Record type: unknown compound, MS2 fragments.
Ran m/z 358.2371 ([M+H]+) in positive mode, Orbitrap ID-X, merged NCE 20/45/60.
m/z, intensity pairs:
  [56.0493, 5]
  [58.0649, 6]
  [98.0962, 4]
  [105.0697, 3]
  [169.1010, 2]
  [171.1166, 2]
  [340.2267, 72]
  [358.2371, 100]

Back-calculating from [M+H]+, 358.2371 - 1.0073 yields a neutral mass of 357.2298 Da.
With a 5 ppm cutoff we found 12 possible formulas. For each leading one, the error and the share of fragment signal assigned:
C12H29F2N7O3 -0.5 ppm, 95%
C22H31NO3 -1.6 ppm, 100%
C15H31N7OS -3.5 ppm, 95%
C22H31NO3 accounts for the largest share of fragment intensity and is selected (-1.6 ppm, RDBE 8).
Observed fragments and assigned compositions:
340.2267 C22H30NO2+, loss of water (H2O)
98.0962 C6H12N+, loss of C16H20O3
58.0649 C3H8N+, loss of C19H24O3
56.0493 C3H6N+, loss of C19H26O3
This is Songorine (C22H31NO3): C=C1C2CC3(C1O)C1CC4C5(C)CCC(O)C4(C1N(CC)C5)C3CC2=O
Predicted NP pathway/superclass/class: Terpenoids / Diterpenoids
Which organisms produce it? Aconitum karakolicum, Aconitum napellus, Aconitum soongaricum, among others
